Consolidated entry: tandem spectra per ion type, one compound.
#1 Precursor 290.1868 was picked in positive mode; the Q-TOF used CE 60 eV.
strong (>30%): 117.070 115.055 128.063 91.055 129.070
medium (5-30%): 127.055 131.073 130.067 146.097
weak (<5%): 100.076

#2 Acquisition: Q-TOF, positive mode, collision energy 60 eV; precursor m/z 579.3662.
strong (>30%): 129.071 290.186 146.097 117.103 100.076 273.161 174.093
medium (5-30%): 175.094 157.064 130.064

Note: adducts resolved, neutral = 289.1795 from 290.1868 as [M+H]+, 289.1795 from 579.3662 as [2M+H]+.
FORMULA	C16H23N3O2
FRAGMENTS	from the [M+H]+ precursor, 129.070 C10H9+, 128.063 C10H8+, 117.070 C9H9+, 115.055 C9H7+, 91.055 C7H7+
SMILES	NCC1CN(C(=O)Cc2cccc3c2CCNC3)CCO1
NAME	1-[2-(aminomethyl)morpholin-4-yl]-2-(1,2,3,4-tetrahydroisoquinolin-5-yl)ethan-1-one
